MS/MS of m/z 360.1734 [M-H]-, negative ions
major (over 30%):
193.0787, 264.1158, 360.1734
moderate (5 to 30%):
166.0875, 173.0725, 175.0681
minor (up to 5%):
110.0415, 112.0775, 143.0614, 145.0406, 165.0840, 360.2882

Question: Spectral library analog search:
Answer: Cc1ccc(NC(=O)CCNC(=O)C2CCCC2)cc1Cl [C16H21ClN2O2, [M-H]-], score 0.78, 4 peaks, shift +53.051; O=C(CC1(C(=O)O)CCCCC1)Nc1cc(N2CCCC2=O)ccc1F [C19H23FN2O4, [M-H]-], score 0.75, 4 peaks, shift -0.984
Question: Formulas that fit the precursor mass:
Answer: C19H24FN3O3 (+1.4 ppm), C14H24F5N3O2 (+5.0 ppm), C17H24ClN7 (+6.9 ppm); 58 CHNOPSFCl formulas within 10 ppm
Question: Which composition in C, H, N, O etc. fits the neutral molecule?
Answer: C19H24FN3O3
Question: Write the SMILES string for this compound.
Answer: CC(NC(=O)C1CCCC1)C(=O)Nc1ccc(F)c(N2CCCC2=O)c1
Question: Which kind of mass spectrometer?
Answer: Bruker timsTOF Pro 2
Question: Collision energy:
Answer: stepped 20/40/60 eV
Question: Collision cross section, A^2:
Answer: 199.6
